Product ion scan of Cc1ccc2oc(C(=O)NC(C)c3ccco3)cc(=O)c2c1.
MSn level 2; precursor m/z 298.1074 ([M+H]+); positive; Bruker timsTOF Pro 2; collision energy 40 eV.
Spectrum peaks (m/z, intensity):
204.066 (100) C11H10NO3+
187.039 (3) C11H7O3+
177.055 (2)
176.071 (11) C10H10NO2+
161.060 (83) C10H9O2+
159.044 (2) C10H7O2+
135.044 (6)
134.061 (2)
133.065 (2) C9H9O+
120.081 (3)
115.055 (3) C9H7+
109.065 (19)
105.070 (14)
103.055 (6) C8H7+
95.050 (19) C6H7O+
91.055 (23)
68.013 (4) C3H2NO+
67.054 (2) C5H7+
Collision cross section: 173.0
